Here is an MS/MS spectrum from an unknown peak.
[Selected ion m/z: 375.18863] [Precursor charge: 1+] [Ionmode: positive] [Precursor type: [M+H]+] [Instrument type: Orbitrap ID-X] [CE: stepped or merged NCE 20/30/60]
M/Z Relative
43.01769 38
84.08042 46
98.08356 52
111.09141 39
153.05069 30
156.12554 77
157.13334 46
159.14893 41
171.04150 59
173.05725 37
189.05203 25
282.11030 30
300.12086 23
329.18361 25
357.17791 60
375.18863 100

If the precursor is [M+H]+, then M = 375.18863 - 1.0073 = 374.1814 Da.
Formula: C18H25F3N2O3, -1.0 ppm, RDBE 6 (one of 34 candidates at 5 ppm).
Fragment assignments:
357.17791 C18H24F3N2O2+, loss of water (H2O)
171.04150 C9H6F3+, loss of C9H20N2O3
159.14893 C8H19N2O+, loss of C10H7F3O2
157.13334 C8H17N2O+, loss of C10H9F3O2
156.12554 C8H16N2O+, loss of C10H10F3O2
111.09141 C6H11N2+, loss of C12H15F3O3
98.08356 C5H10N2+, loss of C13H16F3O3
84.08042 C5H10N+, loss of C13H16F3NO3
43.01769 C2H3O+, loss of C16H23F3N2O2
Best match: CC(O)CN1CCN(C(=O)C(C)(O)c2ccccc2C(F)(F)F)CC1C [C18H25F3N2O3]
Why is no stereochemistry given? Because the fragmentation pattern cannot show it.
